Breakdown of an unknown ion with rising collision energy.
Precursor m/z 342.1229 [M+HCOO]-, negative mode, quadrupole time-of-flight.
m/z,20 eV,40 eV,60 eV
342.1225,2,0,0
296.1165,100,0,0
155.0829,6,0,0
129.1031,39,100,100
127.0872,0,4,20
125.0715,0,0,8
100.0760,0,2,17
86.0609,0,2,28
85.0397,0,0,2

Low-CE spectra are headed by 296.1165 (C14H19ClN3O2-); high-CE spectra are headed by 129.1031 (C6H13N2O-).
Question: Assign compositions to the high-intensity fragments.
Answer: 296.1165 C14H19ClN3O2-, 129.1031 C6H13N2O-, 127.0872 C6H11N2O-, 100.0760 C5H10NO-, 86.0609 C4H8NO-
Question: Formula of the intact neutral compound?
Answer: C14H20ClN3O2
Question: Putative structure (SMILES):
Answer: CC(C)C(=O)NCCNC(=O)NCc1ccccc1Cl
